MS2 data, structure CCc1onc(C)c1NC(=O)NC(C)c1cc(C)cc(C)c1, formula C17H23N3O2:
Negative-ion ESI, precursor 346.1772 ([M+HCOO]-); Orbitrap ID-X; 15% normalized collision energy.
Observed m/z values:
mz,intensity,formula
44.9977,100,
72.0450,5,C3H6NO-
84.0450,6,C4H6NO-
125.0715,3,C6H9N2O-
259.1445,31,
300.1712,98,C17H22N3O2-
346.1772,2,
